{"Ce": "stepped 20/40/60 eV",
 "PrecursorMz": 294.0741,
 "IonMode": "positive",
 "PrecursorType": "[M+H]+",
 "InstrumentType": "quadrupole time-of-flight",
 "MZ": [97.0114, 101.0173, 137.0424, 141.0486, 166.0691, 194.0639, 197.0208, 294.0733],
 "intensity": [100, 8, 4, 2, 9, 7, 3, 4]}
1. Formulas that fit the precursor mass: C10H16NO7P (+1.3 ppm), C9H16Cl2F3N3 (-1.8 ppm), C12H12ClN5O2 (-3.9 ppm), C13H15N3OS2 (+4.0 ppm); 52 CHNOPSFCl formulas within 10 ppm
2. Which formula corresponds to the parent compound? C13H15N3OS2
3. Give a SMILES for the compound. O=C(CN(Cc1ccsc1)C1CC1)Nc1nccs1
